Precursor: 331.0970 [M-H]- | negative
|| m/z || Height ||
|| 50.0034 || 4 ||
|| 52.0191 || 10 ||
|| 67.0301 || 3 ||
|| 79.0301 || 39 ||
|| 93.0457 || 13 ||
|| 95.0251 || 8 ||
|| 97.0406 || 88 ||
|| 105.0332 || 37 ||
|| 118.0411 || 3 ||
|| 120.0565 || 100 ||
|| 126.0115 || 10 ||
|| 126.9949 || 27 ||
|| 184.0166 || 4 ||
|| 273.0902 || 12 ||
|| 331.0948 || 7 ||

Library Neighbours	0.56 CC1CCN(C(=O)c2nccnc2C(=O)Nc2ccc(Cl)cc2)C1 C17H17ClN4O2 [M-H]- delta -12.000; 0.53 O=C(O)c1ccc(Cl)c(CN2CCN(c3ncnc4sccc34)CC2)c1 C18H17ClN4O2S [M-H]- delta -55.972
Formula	C16H17ClN4O2
Smiles	Cc1cc2n(CCNC(=O)COc3ccc(Cl)cc3)ccn2n1
Instrument	Orbitrap ID-X, MSn scans merged into one pseudo-MS2
Collision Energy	merged NCE 15/20/30/40/60
